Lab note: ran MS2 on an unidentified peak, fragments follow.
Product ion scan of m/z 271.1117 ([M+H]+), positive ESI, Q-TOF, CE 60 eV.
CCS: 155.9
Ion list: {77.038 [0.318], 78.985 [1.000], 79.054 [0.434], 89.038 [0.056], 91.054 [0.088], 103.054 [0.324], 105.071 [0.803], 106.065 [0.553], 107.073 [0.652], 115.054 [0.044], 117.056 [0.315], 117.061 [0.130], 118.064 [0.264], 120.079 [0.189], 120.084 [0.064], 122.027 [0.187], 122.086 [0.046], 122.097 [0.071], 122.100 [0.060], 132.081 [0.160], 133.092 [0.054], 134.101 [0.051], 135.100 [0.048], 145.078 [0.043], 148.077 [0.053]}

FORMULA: C12H18N2O3S
SMILES: Cc1cccc(C)c1NC(=O)CN(C)S(C)(=O)=O
